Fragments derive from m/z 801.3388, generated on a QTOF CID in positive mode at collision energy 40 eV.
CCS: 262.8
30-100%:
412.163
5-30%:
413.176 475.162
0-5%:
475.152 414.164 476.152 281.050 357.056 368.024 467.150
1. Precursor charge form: [2M+Na]+
2. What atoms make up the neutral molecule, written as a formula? C20H24FN3O4
